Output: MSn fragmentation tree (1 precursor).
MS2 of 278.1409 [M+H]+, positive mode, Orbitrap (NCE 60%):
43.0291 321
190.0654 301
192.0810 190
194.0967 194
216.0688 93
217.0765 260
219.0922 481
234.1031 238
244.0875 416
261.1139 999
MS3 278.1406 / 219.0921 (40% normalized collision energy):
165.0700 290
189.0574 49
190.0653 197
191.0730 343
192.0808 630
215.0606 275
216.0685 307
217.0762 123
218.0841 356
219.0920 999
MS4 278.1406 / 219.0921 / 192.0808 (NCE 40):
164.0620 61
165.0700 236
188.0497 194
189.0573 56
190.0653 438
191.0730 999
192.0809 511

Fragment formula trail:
C16H16N5+, minus CH5N3 gives C15H11N2+, minus CHN gives C14H10N+
Q: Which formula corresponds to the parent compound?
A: C16H15N5
Q: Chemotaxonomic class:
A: Organoheterocyclic compounds > Indoles and derivatives > Indoles
Q: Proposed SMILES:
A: N=C(N)c1ccc(-c2cc3ccc(C(=N)N)cc3[nH]2)cc1
Q: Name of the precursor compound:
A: dapi
